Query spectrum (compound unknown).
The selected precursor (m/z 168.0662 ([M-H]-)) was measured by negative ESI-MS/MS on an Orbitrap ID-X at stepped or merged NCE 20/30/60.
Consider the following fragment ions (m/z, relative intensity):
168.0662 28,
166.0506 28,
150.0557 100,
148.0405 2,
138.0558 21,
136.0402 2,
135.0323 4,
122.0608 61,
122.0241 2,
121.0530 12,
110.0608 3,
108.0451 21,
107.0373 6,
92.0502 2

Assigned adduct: [M-H]-. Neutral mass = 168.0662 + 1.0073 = 169.0735 Da.
Candidate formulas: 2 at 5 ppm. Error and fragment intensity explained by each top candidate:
C6H13F2NS -1.2 ppm, 11%
C8H11NO3 -2.5 ppm, 99%
m/z 150.0557 fits C8H8NO2- from C8H11NO3 but has no sub-formula in C6H13F2NS.
Formula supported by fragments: C8H11NO3, -2.5 ppm, RDBE 4.
Fragment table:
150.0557 C8H8NO2-, loss of water (H2O)
138.0558 C7H8NO2-, loss of formaldehyde (CH2O)
135.0323 C7H5NO2-, loss of CH5O
122.0608 C7H8NO-, loss of CH2O2
121.0530 C7H7NO-, loss of CH3O2
108.0451 C6H6NO-, loss of C2H4O2
107.0373 C6H5NO-, loss of C2H5O2
Proposed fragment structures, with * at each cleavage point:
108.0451 *c1cnc(C)c(O)c1*
107.0373 *c1cnc(C)c(O)c1*
Which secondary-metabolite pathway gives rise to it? Alkaloids > Nicotinic acid alkaloids > Pyridine alkaloids
Which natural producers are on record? Homo sapiens, Escherichia coli
Name: pyridoxine; Formula: C8H11NO3; SMILES: OCc1c(CO)cnc(C)c1O
